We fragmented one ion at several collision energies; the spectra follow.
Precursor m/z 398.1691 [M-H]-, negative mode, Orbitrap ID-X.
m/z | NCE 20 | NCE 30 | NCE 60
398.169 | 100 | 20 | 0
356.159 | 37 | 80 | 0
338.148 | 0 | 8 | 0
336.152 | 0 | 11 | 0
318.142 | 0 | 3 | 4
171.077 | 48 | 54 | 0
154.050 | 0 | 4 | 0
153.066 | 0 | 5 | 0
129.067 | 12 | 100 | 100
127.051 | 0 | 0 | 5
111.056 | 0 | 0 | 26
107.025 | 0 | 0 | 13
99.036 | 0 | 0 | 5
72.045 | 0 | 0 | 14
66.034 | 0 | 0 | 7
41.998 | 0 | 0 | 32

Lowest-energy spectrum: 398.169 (C19H23F3N3O3-) on top. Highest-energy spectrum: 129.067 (C5H9N2O2-) on top.
- Molecular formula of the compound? C19H24F3N3O3
- Putative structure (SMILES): CC(=O)N1CC(O)CC1C(=O)NC1CN(CC(F)(F)F)CC1c1ccccc1
